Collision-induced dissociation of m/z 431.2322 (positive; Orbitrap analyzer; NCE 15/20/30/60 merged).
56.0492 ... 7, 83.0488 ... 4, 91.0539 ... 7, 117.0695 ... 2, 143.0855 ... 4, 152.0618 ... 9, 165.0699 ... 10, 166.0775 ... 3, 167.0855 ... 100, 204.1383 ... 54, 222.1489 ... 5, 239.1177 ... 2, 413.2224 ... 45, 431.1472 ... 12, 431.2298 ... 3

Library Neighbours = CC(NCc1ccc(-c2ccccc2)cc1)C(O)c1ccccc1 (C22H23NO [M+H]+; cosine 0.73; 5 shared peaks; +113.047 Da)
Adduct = [M+H]+
Formula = C27H30N2O3
Fragments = 413.2224 C27H29N2O2+, 204.1383 C13H18NO+, 167.0855 C13H11+
Neutral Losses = H2O (water) to 413.2224
Smiles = O=C(NCC(O)(c1ccccc1)C1CCOCC1)NC(c1ccccc1)c1ccccc1
